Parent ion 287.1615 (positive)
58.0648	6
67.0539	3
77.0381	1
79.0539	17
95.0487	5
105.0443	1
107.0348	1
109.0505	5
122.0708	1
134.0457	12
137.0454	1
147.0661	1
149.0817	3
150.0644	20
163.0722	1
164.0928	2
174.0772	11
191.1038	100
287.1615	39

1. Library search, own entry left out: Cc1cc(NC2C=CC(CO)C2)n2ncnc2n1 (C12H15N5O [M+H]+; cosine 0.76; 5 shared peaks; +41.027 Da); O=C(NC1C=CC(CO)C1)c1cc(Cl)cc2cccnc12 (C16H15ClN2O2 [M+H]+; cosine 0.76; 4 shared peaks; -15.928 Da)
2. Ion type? [M+H]+
3. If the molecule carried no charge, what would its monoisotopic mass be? 286.1542
4. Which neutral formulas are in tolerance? C14H18N6O (+0.1 ppm), C10H23FN2O6 (+0.7 ppm), C16H21F3O (-0.8 ppm), C14H26N2S2 (+1.7 ppm), C11H19FN6O2 (-3.9 ppm); 9 CHNOPSFCl formulas within 5 ppm
5. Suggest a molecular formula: C14H18N6O
6. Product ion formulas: 191.1038 C8H11N6+; 174.0772 C8H8N5+; 150.0644 C5H6N6+; 134.0457 C5H4N5+; 79.0539 C6H7+
7. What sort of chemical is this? Nucleosides, nucleotides, and analogues > Nucleoside and nucleotide analogues > Cyclopentyl nucleosides
8. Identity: abacavir
9. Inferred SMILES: Nc1nc(NC2CC2)c2ncn(C3C=CC(CO)C3)c2n1
10. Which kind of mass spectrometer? Orbitrap ID-X
11. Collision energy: merged NCE 20/30/60
